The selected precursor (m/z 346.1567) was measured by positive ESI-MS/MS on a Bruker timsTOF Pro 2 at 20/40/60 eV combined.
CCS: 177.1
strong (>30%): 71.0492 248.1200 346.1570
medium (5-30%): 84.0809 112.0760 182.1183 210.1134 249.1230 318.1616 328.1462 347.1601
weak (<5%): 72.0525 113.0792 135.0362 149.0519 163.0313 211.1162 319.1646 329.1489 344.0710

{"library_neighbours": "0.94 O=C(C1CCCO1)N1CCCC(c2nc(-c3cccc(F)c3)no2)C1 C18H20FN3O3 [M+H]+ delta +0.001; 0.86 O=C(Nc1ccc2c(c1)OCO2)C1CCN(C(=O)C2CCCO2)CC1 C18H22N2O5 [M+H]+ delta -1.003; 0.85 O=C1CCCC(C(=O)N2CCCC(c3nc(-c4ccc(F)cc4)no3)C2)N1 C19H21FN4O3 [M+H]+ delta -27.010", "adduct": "[M+H]+", "formula": "C18H20FN3O3", "rdbe": "10", "smiles": "O=C(C1CCCO1)N1CCCC(c2nc(-c3ccc(F)cc3)no2)C1"}
